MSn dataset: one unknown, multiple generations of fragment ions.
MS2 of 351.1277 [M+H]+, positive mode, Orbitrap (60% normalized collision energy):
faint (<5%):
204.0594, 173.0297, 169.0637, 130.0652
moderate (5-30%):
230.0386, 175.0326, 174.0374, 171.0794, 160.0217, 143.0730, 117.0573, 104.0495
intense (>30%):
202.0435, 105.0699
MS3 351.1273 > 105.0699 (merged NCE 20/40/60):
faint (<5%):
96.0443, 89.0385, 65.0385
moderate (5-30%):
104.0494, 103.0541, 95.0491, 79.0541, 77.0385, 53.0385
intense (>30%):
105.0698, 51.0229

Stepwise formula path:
C19H19N4OS+ -(C11H10N4OS)-> C8H9+
1. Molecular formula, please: C19H18N4OS
2. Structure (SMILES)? Cc1ccc(CNC(=O)CSc2ccc(-c3ccncc3)nn2)cc1
